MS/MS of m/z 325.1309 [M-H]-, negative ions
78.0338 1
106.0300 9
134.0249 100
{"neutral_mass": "326.1379", "candidate_formulas": "C17H18N4O3 (+0.9 ppm), C12H19ClN8O (+3.5 ppm), C17H21ClF2N2 (+6.3 ppm), C9H23ClN8OS (-6.8 ppm); 47 CHNOPSFCl formulas within 10 ppm", "formula": "C17H18N4O3", "precursor_ion": "C17H17N4O3-", "smiles": "C1(C#N)(C(=O)Nc2ccc(OCc3nnc(C)o3)cc2)CCCC1", "instrument": "Bruker timsTOF Pro 2", "collision_energy": "40 eV", "ccs": "185.7"}
